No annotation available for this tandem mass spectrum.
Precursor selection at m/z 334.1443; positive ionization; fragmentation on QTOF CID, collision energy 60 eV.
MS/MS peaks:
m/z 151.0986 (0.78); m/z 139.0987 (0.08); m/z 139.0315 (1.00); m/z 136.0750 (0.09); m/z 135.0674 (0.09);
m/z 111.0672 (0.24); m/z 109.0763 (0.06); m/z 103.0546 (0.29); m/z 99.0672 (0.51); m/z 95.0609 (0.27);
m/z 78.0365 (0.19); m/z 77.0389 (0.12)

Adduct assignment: [M+H]+
Monoisotopic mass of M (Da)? 333.1356
Which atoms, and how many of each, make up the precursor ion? C16H21ClN5O+
Dominant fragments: 151.0986 C7H11N4+; 139.0315 C8H8Cl+; 99.0672 C3H7N4+
Assign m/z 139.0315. C8H8Cl+
Single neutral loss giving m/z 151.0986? C9H10ClNO
Marker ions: 77.0389 = phenyl
Which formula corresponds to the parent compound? C16H20ClN5O
RDBE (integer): 9
Please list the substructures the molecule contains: amide; aniline nitrogen; benzene ring; pyrrolidine; aryl chloride
Propose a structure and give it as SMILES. c1(C2CCCN2C(=O)Cc2cccc(C)c2Cl)nc(N)n(C)n1
